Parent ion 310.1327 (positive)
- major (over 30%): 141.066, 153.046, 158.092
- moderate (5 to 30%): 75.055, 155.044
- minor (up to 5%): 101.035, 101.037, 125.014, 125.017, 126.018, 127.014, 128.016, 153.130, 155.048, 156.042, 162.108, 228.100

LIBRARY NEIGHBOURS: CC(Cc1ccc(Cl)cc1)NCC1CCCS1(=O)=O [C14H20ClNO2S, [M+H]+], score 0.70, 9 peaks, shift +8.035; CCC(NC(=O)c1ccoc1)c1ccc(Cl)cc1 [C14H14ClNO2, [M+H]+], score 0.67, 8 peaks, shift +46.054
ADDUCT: [M+H]+
FORMULA: C15H20ClN3O2
SMILES: CC(C)(NCC(=O)NC(=O)NC1CC1)c1cccc(Cl)c1
INSTRUMENT: Bruker timsTOF Pro 2
COLLISION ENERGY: 20 eV
CCS: 174.6
